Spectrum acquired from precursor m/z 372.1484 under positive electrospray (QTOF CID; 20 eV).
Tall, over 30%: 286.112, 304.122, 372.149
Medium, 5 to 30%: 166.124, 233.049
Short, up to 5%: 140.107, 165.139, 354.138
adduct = [M+H]+
neutral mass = 371.1401
candidate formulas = C20H22ClN3O2 (+2.9 ppm), C12H19FN9O2P (+7.5 ppm), C12H21ClF3N7O (-10.0 ppm); 77 CHNOPSFCl formulas within 10 ppm
formula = C20H22ClN3O2
precursor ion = C20H23ClN3O2+
fragments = 304.122 C16H19ClN3O+, 286.112 C16H17ClN3+, 233.049 C12H10ClN2O+, 166.124 C10H16NO+, 140.107 C8H14NO+
smiles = CC1(C)CN(C(=O)C2CC2)CCN1C(=O)c1ccc2ccc(Cl)cc2n1
name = 7-chloro-2-(4-cyclopropanecarbonyl-2,2-dimethylpiperazine-1-carbonyl)quinoline
